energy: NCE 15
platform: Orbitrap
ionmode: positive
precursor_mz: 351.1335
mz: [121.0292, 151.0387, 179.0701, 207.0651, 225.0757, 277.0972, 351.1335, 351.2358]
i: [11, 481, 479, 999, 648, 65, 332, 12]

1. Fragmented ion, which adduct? [M+H]+
2. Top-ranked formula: C20H18N2O4
3. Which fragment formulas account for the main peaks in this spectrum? 207.0651 C11H11O4+; 179.0701 C10H11O3+; 151.0387 C8H7O3+
4. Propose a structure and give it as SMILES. CCOC(=O)COc1ccccc1C(=O)c1cnn(-c2ccccc2)c1
